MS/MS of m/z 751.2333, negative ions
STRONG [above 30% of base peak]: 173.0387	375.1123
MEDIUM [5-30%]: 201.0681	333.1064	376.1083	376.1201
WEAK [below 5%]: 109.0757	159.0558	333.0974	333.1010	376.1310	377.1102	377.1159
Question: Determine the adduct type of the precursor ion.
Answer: [2M-H]-
Question: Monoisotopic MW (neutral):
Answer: 376.1205
Question: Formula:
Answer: C17H20N4O4S
Question: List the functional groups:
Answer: amide, sulfonamide, benzene ring
Question: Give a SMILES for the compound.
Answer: CNS(=O)(=O)c1cc(C(=O)Nc2ccc3c(c2)CCN3C(C)=O)n(C)c1
Question: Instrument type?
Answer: Bruker timsTOF Pro 2
Question: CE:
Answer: 60 eV
Question: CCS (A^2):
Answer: 263.8
